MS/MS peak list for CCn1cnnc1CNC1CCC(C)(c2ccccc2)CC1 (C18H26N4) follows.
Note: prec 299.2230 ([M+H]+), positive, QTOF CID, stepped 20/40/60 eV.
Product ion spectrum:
70.0403 8
91.0548 35
95.0860 7
98.0717 92
105.0704 21
117.0705 7
131.0863 3
173.1329 5
202.1593 100
299.2232 23
